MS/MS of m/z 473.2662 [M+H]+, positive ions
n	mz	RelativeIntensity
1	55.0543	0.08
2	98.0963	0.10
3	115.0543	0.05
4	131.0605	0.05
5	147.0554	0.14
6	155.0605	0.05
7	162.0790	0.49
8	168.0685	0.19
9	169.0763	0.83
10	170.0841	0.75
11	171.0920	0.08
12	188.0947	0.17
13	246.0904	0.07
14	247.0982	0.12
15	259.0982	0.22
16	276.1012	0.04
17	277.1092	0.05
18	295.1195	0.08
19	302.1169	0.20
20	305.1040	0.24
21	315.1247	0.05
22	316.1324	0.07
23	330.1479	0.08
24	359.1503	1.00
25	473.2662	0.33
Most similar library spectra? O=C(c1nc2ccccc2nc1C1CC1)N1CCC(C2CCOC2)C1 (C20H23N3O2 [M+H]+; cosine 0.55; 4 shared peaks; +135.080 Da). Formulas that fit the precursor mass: C23H43ClF2O3S (-0.1 ppm), C27H32N6O2 (+0.5 ppm), C19H42ClN4O5P (+1.7 ppm); 71 CHNOPSFCl formulas within 5 ppm. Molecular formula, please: C27H32N6O2. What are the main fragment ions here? 359.1503 C21H19N4O2+; 170.0841 C11H10N2+; 169.0763 C11H9N2+. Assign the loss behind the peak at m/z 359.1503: C6H14N2. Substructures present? amide; methoxy; primary amine; benzene ring; pyridine; piperidine; imidazole. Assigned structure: COc1cc(C(=O)N2CC(N)CCC2C)cc2nc(-c3cc4cccnc4n3CC3CC3)n(C)c12. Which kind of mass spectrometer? Orbitrap ID-X, MSn scans merged into one pseudo-MS2. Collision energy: merged NCE 20/30/40/60.
